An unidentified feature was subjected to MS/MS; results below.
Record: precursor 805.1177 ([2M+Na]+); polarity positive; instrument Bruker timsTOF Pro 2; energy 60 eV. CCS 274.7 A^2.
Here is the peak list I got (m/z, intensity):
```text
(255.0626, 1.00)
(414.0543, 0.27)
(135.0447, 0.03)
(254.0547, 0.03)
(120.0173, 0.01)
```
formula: C17H14FN3O5S
groups: ester; methoxy; benzene ring; pyrazole; aryl fluoride
smiles: COc1ccc(C(=O)Oc2cc(N)n(S(=O)(=O)c3cccc(F)c3)n2)cc1
